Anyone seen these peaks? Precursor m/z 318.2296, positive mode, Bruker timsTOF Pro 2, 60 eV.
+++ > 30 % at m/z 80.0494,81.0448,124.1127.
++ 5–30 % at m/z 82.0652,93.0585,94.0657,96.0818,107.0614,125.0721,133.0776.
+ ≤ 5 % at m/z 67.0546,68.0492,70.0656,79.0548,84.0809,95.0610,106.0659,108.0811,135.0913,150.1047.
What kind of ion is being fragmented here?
[M+H]+
Formula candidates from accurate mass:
C14H28FN5O2 (-1.2 ppm), C17H27N5O (+2.4 ppm), C14H31N5OS (-8.2 ppm); 8 CHNOPSFCl formulas within 10 ppm
So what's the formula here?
C17H27N5O
Any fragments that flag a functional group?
84.0809 = tetrahydropyridinium (piperidine type)
Deduced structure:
C=CCN1CCC(NC(=O)N2CCCCC2c2cn[nH]c2)CC1
